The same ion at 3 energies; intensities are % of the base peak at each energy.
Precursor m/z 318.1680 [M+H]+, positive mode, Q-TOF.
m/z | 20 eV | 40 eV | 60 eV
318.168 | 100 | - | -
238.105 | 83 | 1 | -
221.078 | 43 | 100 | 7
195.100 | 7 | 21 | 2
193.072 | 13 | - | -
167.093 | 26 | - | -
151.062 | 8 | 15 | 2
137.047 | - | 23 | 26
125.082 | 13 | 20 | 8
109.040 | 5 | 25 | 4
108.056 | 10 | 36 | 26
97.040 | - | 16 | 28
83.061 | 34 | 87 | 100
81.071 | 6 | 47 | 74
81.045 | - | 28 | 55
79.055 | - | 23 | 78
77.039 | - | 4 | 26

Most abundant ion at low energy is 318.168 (C14H20N7O2+); at high energy it is 83.061 (C4H7N2+).
FRAGMENTS: 238.105 C8H12N7O2+, 221.078 C8H9N6O2+, 195.100 C7H11N6O+, 151.062 C6H7N4O+, 137.047 C5H5N4O+, 109.040 C5H5N2O+, 97.040 C4H5N2O+, 83.061 C4H7N2+
FORMULA: C14H19N7O2
SMILES: n1oc(C)nc1Cn1nnc(NC(=O)NC2CC=CCC2)c1C
